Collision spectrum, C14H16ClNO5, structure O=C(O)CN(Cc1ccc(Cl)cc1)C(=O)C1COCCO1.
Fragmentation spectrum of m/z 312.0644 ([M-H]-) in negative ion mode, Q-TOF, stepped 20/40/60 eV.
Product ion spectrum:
[98.0254, 4%] C4H4NO2-
[99.0326, 4%] C4H5NO2-
[111.0007, 4%] C6H4Cl-
[125.0165, 53%] C7H6Cl-
[130.0515, 4%] C5H8NO3-
[139.0323, 6%] C8H8Cl-
[152.0272, 4%] C8H7ClN-
[168.0225, 9%] C8H7ClNO-
[178.0435, 3%] C10H9ClN-
[180.0223, 23%] C9H7ClNO-
[188.0271, 3%] C11H7ClN-
[196.0536, 30%] C10H11ClNO-
[197.0368, 3%]
[198.0329, 7%] C9H9ClNO2-
[206.0382, 37%] C11H9ClNO-
[223.0410, 15%]
[224.0493, 33%] C11H11ClNO2-
[250.0644, 5%] C13H13ClNO2-
[268.0750, 26%] C13H15ClNO3-
[312.0650, 100%] C14H15ClNO5-
Collision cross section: 175.9
